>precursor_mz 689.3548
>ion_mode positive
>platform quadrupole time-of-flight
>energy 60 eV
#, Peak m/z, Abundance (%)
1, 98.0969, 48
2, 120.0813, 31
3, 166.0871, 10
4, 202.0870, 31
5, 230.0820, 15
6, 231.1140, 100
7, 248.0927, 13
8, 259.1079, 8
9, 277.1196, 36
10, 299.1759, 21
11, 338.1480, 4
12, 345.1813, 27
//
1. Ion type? [2M+H]+
2. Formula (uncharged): C19H24N2O4
3. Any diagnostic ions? 120.0813 = phenylalanine immonium
4. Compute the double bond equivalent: 9
5. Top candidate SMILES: O=C(NC(Cc1ccccc1)C(=O)O)C1CC(=O)N(C2CCCC2)C1
6. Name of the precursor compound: (2R)-2-[(1-cyclopentyl-5-oxopyrrolidin-3-yl)formamido]-3-phenylpropanoic acid
